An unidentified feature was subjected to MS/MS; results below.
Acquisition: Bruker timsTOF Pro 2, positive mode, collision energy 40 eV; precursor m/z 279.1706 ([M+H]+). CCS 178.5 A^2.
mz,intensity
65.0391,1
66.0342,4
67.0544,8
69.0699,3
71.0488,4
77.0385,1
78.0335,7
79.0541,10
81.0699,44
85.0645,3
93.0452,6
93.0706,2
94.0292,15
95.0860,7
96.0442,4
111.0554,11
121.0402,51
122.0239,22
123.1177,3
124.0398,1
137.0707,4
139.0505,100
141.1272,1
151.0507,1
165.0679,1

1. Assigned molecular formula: C15H22N2O3
2. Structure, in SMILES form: [nH]1ccc(C(=O)NC2CCCOC2CC(C)C)cc1=O
